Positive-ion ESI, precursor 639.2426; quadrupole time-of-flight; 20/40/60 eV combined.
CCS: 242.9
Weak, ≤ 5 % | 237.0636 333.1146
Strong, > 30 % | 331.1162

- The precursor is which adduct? [2M+Na]+
- Which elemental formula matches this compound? C17H16N4O2
- Can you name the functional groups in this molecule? amide; benzene ring; pyridine; indole
- Inferred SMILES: Cc1[nH]c2ccccc2c1C(=O)NCC(=O)Nc1ccccn1
